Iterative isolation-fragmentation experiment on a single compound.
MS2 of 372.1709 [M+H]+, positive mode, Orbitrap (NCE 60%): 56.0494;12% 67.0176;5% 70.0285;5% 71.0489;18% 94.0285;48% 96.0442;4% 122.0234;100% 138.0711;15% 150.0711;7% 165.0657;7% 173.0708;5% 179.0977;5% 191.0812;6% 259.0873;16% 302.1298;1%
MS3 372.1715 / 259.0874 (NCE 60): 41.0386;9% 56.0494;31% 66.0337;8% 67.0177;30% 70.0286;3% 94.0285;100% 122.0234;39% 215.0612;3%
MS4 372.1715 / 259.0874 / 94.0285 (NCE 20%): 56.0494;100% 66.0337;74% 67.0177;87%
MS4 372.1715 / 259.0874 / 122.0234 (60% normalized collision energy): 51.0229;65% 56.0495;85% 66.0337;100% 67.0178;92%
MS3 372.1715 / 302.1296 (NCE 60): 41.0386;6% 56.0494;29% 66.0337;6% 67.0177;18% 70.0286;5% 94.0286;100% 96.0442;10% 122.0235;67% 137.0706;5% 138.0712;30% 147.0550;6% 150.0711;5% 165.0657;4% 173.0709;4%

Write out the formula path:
C20H23FN3O3+, minus C4H6O gives C16H17FN3O2+
{"formula": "C20H22FN3O3", "smiles": "O=C(c1ccnc(OC2CCOC2)c1)N1CCN(c2ccc(F)cc2)CC1"}
